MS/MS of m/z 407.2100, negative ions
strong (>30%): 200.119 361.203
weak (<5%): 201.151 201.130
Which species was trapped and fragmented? [M+HCOO]-. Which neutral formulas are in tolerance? C12H27FN10S (-1.9 ppm), C22H26N4O (+3.1 ppm), C17H26F4N4 (+6.7 ppm), C15H23FN10 (+7.4 ppm); 35 CHNOPSFCl formulas within 10 ppm. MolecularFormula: C22H26N4O. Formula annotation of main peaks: 361.203 C22H25N4O-; 200.119 C12H14N3-. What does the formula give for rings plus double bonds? 12. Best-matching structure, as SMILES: Cc1ccccc1C(C)NC(=O)N1CCC(c2nc3ccccc3[nH]2)CC1. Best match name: 4-(1H-1,3-benzodiazol-2-yl)-N-[1-(2-methylphenyl)ethyl]piperidine-1-carboxamide. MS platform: Bruker timsTOF Pro 2. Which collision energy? 20 eV. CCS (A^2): 280.2.
